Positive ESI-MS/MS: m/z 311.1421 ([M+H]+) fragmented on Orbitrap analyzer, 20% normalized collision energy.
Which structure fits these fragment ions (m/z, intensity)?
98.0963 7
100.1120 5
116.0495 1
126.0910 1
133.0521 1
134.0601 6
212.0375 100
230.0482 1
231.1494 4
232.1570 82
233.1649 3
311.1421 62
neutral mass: 310.1351
precursor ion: C15H23N2O3S+
fragments: 232.1570 C14H20N2O+, 212.0375 C9H10NO3S+, 98.0963 C6H12N+
formula: C15H22N2O3S
rdbe: 6
groups: amide; aniline nitrogen; sulfonamide; benzene ring; piperidine
smiles: CC1CCN(C(=O)c2ccccc2N(C)S(C)(=O)=O)CC1
